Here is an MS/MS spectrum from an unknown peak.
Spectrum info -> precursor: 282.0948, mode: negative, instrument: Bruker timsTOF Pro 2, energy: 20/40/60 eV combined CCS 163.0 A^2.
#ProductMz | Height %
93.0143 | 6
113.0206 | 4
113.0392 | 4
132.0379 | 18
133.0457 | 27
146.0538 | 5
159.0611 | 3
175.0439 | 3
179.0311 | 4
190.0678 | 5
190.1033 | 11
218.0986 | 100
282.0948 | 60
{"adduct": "[M-H]-", "formula": "C14H15F2NO3", "smiles": "CC(C(=O)O)N(C)C(=O)C1CC1c1ccc(F)cc1F", "name": "2-{1-[2-(2,4-difluorophenyl)cyclopropyl]-N-methylformamido}propanoic acid"}
